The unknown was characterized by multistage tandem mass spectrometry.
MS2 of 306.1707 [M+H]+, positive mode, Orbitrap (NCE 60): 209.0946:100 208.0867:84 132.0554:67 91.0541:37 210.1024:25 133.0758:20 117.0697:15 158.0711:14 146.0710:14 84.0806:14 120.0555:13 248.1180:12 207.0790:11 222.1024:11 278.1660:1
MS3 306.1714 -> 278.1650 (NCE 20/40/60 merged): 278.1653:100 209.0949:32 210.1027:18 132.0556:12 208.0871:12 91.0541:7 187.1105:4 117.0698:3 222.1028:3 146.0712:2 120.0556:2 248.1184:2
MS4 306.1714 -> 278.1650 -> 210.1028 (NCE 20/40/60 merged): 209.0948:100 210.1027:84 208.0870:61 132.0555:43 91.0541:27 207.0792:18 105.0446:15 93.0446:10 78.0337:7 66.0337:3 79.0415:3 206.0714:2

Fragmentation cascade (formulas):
C18H20N5+ -(N2)-> C18H20N3+
formula: C18H19N5
smiles: c1ccc(-c2cn(-c3cccc(N4CCCCC4)n3)nn2)cc1
